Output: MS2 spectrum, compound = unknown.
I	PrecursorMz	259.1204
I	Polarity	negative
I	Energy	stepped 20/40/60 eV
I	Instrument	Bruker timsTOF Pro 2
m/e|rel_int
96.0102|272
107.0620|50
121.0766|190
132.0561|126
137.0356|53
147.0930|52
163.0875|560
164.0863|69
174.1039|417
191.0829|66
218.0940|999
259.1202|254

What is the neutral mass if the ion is [M-H]-? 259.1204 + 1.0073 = 260.1277 Da.
Filtering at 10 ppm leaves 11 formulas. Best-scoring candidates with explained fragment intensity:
C13H16N4O2 +1.3 ppm, 88%
C10H17FN4O3 -3.0 ppm, 79%
C8H17ClN8 +4.6 ppm, 67%
C11H21N2O3P -5.0 ppm, 41%
Best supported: C13H16N4O2, mass error +1.3 ppm, RDBE 8.
Can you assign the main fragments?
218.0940 C11H12N3O2-, loss of acetonitrile (C2H3N)
163.0875 C9H11N2O-, loss of C4H4N2O
137.0356 C6H5N2O2-, loss of C7H10N2
132.0561 C7H6N3-, loss of C6H9NO2
121.0766 C7H9N2-, loss of C6H6N2O2
107.0620 C6H7N2-, loss of C7H8N2O2
Fragmentation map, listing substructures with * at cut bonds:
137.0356 *C(=O)NCc1cc(C)no1
121.0766 *c1cc(C2CC2)n(C)n1
107.0620 *c1cc(C2CC2)n(*)n1
Everything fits Cc1cc(CNC(=O)c2cc(C3CC3)n(C)n2)on1, a C13H16N4O2 molecule.
Be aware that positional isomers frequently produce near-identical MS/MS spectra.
